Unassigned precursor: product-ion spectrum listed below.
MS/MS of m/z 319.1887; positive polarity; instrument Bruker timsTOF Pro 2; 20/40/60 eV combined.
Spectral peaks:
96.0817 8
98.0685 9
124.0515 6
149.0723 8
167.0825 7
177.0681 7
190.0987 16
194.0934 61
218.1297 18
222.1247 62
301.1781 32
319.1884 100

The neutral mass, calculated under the [M+H]+ assumption, is 319.1887 - 1.0073 = 318.1814 Da.
Tolerance 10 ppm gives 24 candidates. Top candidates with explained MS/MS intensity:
C15H22N6O2 +3.1 ppm, 96%
C19H26O4 -5.3 ppm, 84%
C10H23ClN10 +5.8 ppm, 80%
Annotation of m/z 149.0723 as C8H9N2O+ requires C15H22N6O2; C19H26O4 cannot supply it.
Preferred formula C15H22N6O2 -- +3.1 ppm, RDBE 8, strongest fragment support.
Fragment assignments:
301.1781 C15H21N6O+, loss of water (H2O)
222.1247 C11H16N3O2+, loss of C4H7N3
218.1297 C12H16N3O+, loss of C3H7N3O
194.0934 C9H12N3O2+, loss of C6H11N3
190.0987 C10H12N3O+, loss of C5H11N3O
Compound: CCOc1cc(N2CCCC(O)(Cc3nncn3C)C2)ncn1; Formula: C15H22N6O2
